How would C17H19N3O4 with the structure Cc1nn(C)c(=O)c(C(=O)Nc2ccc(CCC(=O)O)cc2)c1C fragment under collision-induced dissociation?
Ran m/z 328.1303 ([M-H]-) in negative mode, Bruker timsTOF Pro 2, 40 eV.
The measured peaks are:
M/Z|int|ion
268.109|26|C15H14N3O2-
190.052|100|C10H8NO3-
164.072|68|C9H10NO2-
146.061|37|C9H8NO-
137.072|78|C7H9N2O-
118.029|44|C7H4NO-
109.077|52|C6H9N2-
68.051|25|
CCS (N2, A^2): 246.9
